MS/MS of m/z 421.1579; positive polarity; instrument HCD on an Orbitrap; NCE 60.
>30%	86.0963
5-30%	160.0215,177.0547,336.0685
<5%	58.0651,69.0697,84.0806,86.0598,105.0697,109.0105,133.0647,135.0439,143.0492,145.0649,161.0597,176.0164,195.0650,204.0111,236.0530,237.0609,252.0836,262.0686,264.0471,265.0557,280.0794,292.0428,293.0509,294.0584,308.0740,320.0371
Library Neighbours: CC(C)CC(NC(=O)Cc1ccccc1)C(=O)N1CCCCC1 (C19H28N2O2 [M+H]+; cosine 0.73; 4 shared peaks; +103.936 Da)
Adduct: [M+H]+
Formula: C24H24N2O3S
Fragments: 336.0685 C19H14NO3S+; 86.0963 C5H12N+; 58.0651 C3H8N+
Class: Organoheterocyclic compounds > Benzopyrans > 1-benzopyrans
Smiles: CCc1cc2c(=O)c(-c3nc4ccccc4s3)coc2c(CN2CCCCC2)c1O
Name: SZL P1-41
